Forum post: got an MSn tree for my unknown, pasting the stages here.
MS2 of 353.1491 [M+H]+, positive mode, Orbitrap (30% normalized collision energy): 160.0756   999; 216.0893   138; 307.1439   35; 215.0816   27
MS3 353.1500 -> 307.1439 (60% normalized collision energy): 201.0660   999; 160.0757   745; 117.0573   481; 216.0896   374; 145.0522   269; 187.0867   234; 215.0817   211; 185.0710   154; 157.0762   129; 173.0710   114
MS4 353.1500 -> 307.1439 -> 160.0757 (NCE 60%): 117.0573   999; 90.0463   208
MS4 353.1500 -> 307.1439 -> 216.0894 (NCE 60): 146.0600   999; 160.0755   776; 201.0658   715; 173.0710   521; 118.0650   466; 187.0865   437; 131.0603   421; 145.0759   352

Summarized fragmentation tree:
C20H21N2O4+ -(CH2O2)-> C19H19N2O2+ -(C9H9NO)-> C10H10NO+
C20H21N2O4+ -(CH2O2)-> C19H19N2O2+ -(C7H7)-> C12H12N2O2+
Formula	C20H20N2O4
Name	(2S)-2-))2-(5-methoxyindol-1-yl)acetyl(amino(-3-phenylpropanoic acid
Smiles	COc1ccc2c(ccn2CC(=O)NC(Cc2ccccc2)C(=O)O)c1
